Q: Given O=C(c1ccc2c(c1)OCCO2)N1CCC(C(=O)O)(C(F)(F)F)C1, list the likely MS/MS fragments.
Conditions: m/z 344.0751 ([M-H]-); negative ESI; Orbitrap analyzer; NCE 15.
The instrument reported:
LOW ABUNDANCE, 0-5%: 178.0503, 260.0723. LESS ABUNDANT, 5-30%: 62.9883, 344.0747. ABUNDANT, 30-100%: 280.0782, 300.0847.
